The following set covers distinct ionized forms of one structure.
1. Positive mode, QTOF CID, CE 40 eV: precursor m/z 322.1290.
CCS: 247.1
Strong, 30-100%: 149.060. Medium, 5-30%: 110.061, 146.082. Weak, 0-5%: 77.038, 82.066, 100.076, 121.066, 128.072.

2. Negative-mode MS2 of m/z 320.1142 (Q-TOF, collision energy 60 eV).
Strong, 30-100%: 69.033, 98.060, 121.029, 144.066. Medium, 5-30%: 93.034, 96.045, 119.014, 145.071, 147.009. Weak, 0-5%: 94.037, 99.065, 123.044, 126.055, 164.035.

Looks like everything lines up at 321.1217 from 322.1290 as [M+H]+; 321.1215 from 320.1142 as [M-H]- neutral.
Molecular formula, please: C16H19NO6. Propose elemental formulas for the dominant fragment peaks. from the [M-H]- precursor, 144.066 C6H10NO3-, 121.029 C7H5O2-, 98.060 C5H8NO-, 93.034 C6H5O-, 69.033 C4H5O-. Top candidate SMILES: c1c(CC(=O)N2CCC(O)(C(=O)O)CC2)ccc2c1OCCO2.
